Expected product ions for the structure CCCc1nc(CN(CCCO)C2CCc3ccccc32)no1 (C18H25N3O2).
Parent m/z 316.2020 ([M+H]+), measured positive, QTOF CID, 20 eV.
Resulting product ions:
m/z          INTENSITY
200.140      100
117.071      88
88.076       21
115.055      2
CCS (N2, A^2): 175.9
